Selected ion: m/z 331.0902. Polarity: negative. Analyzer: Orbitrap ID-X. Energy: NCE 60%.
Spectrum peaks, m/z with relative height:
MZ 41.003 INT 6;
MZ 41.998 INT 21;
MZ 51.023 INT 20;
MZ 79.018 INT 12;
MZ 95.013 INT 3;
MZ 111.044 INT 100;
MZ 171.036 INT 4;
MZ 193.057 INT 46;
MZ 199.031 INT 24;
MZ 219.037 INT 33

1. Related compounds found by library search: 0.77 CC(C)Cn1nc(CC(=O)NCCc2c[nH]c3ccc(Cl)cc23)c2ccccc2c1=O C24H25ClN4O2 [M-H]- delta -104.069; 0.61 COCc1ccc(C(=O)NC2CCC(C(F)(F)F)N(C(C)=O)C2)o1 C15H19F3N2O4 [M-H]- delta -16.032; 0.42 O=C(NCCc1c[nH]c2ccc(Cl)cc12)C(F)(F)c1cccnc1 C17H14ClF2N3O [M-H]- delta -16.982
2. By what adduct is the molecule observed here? [M-H]-
3. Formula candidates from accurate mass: C17H14F2N2O3 (+0.7 ppm), C15H16F4N2S (+1.3 ppm), C12H17F5N2OS (-2.1 ppm), C13H18F5O2P (+3.1 ppm); 41 CHNOPSFCl formulas within 5 ppm
4. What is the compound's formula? C17H14F2N2O3
5. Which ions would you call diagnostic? 41.998 = cyanate
6. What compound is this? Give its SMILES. COCc1ccc(C(=O)Nc2cc(C)nc3c(F)cc(F)cc23)o1
